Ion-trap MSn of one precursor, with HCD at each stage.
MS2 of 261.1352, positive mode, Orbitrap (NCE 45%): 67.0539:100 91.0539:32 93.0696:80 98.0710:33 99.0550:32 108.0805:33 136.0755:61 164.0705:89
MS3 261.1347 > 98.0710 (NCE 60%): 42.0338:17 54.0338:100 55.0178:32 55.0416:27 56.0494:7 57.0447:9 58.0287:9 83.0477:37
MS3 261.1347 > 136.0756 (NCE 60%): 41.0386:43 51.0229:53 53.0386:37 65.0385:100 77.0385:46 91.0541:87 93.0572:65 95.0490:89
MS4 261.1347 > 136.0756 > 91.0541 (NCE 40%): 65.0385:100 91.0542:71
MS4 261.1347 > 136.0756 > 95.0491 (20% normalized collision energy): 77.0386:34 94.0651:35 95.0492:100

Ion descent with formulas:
C13H17N4O2+ -(C9H9NO2)-> C4H8N3+
C13H17N4O2+ -(C5H7N3O)-> C8H10NO+ -(CH3NO)-> C7H7+
C13H17N4O2+ -(C5H7N3O)-> C8H10NO+ -(C2H3N)-> C6H7O+
{"adduct": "[M+H]+", "formula": "C13H16N4O2", "smiles": "CC(C)c1cc(C(=O)Nc2ccnn2C)cc(=O)[nH]1", "name": "2-hydroxy-N-(1-methyl-1H-pyrazol-5-yl)-6-(propan-2-yl)pyridine-4-carboxamide"}
